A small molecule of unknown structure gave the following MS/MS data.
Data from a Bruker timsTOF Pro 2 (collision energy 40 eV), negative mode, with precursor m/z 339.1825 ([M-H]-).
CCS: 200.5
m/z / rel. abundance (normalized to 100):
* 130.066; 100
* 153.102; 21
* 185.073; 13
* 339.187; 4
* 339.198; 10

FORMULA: C19H24N4O2
SMILES: CN1CC2C(CCCN2C(=O)NCCc2cccc3[nH]ccc23)C1=O
